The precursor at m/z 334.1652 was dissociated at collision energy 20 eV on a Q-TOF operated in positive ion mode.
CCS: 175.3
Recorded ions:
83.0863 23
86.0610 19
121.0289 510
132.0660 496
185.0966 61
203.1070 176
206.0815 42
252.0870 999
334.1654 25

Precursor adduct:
[M+H]+
Assign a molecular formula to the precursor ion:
C18H24NO5+
MS2 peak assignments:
252.0870 C12H14NO5+, 132.0660 C5H10NO3+, 121.0289 C7H5O2+
Neutral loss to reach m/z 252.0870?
C6H10
Write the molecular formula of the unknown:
C18H23NO5
Q: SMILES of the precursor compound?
O=C(O)C1CN(C(=O)c2ccccc2OC2CCCCC2)CCO1
Any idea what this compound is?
4-[2-(cyclohexyloxy)benzoyl]morpholine-2-carboxylic acid
